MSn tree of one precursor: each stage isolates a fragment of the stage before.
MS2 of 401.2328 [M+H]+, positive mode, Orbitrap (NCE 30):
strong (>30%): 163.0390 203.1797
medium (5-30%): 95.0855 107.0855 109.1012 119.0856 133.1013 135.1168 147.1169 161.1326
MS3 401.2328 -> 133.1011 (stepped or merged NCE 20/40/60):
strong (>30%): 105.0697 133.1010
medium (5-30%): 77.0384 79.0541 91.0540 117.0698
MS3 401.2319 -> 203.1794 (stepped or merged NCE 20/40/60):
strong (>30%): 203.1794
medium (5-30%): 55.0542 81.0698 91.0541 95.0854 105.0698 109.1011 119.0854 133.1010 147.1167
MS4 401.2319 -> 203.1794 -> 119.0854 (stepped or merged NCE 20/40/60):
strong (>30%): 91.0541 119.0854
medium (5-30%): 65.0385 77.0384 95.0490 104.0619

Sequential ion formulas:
C24H33O5+ -(C14H20O5)-> C10H13+
C24H33O5+ -(C9H10O5)-> C15H23+ -(C6H12)-> C9H11+
Provide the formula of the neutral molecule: C24H32O5
Q: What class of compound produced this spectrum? Coumarins and derivatives
Please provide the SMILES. CC1(O)CCC2C(C)(C)C(O)CCC2(C)C1COc1ccc2ccc(=O)oc2c1
Which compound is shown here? 7-[(2,6-dihydroxy-2,5,5,8a-tetramethyl-3,4,4a,6,7,8-hexahydro-1H-naphthalen-1-yl)methoxy]chromen-2-one
List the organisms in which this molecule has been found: Ferula assa-foetida, Ferula sinaica, Ferula sinkiangensis, Ferula persica and others
